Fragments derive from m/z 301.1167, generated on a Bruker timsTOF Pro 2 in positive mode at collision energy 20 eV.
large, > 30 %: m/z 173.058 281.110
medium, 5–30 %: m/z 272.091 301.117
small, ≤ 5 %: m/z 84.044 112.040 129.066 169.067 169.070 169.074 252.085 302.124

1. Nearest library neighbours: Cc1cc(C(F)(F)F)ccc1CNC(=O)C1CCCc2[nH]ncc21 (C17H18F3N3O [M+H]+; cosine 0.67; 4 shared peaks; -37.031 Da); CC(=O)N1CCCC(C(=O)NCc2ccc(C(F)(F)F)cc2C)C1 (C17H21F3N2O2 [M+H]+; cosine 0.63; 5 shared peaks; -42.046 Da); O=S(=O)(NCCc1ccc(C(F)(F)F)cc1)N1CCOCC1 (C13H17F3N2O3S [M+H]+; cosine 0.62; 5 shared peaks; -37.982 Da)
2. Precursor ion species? [M+H]+
3. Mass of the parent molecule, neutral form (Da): 300.1086
4. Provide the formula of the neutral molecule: C14H15F3N2O2
5. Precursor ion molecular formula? C14H16F3N2O2+
6. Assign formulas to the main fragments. 281.110 C14H15F2N2O2+, 272.091 C13H13F3NO2+, 252.085 C13H12F2NO2+, 173.058 C9H8F3+, 112.040 C5H6NO2+
7. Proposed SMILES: Cc1cc(C(F)(F)F)ccc1CNC(=O)C1CNC(=O)C1
